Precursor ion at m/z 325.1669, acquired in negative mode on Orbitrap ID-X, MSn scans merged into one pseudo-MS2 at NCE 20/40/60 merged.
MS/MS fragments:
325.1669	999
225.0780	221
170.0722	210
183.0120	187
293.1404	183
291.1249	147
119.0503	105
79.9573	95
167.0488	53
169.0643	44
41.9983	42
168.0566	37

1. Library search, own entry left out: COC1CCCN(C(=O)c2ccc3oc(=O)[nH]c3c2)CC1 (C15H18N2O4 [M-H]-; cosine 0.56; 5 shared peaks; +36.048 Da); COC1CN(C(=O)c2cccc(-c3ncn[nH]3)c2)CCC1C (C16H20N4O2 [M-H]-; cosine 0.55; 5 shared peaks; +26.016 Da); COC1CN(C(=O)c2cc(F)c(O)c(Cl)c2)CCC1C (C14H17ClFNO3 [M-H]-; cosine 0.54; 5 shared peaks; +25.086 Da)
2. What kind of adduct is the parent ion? [M-H]-
3. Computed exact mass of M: 326.1743
4. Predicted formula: C18H22N4O2
5. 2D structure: COC1(C)CCN(C(=O)c2cccc(Nc3cnccn3)c2)CC1
6. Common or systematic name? N-[3-(4-methoxy-4-methylpiperidine-1-carbonyl)phenyl]pyrazin-2-amine
